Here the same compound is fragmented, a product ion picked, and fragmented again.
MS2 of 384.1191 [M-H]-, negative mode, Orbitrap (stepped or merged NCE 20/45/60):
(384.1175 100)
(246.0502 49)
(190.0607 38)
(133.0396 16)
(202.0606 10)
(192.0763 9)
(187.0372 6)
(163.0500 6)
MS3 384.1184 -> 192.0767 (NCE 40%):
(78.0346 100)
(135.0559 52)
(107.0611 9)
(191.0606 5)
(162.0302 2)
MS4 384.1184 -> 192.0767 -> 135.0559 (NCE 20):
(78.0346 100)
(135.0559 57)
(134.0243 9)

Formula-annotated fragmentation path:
C19H18N3O6- -(C10H8O4)-> C9H10N3O2- -(C2H3NO)-> C7H7N2O-
1. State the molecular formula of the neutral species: C19H19N3O6
2. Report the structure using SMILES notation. COc1cccc(C2C3=C(COC3=O)Nc3c2c(=O)n(C)c(=O)n3C)c1OC
